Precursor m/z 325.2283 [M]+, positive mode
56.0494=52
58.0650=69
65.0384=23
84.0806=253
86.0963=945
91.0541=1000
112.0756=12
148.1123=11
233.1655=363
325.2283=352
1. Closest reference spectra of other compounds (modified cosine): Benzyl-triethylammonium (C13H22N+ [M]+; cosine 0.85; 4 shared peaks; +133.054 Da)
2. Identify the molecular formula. C21H29N2O+
3. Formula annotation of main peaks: 233.1655 C14H21N2O+; 91.0541 C7H7+; 86.0963 C5H12N+; 84.0806 C5H10N+
4. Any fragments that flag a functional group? 91.0541 = benzyl/tropylium
5. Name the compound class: Carboxylic acids and derivatives / Amino acids, peptides, and analogues
6. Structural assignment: CC[N+](CC)(CC(=O)Nc1c(C)cccc1C)Cc1ccccc1
7. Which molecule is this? Denatonium
8. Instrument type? Orbitrap ID-X
9. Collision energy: stepped or merged NCE 20/30/60
